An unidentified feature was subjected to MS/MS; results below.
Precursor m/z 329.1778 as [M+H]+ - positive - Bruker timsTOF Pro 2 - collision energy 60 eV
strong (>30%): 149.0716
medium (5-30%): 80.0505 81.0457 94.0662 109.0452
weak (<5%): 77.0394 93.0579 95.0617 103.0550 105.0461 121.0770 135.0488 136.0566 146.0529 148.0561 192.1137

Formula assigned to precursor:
C18H22FN4O+
Precursor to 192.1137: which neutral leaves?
C8H8FN
Which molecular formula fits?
C18H21FN4O
Rings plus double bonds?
10
Compound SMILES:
c1(C2CNCCN2C(=O)c2cc(C3CC3)n(C)n2)cccc(F)c1
